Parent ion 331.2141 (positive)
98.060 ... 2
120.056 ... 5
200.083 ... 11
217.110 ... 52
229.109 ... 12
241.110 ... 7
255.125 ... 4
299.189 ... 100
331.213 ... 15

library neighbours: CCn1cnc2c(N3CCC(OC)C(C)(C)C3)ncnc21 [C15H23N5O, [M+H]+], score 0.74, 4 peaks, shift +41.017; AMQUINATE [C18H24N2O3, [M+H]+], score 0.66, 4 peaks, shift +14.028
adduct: [M+H]+
candidate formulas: C17H31ClN2O2 (-1.8 ppm), C10H28ClFN8O (+2.9 ppm), C12H28F2N4O4 (-3.1 ppm), C18H26N4O2 (+3.8 ppm); 19 CHNOPSFCl formulas within 10 ppm
formula: C18H26N4O2
smiles: CCC(CC)(CNc1ccc(-c2nc(C)c(C)c(=O)[nH]2)cn1)OC
instrument: Bruker timsTOF Pro 2
collision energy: 20/40/60 eV combined
ccs: 185.7
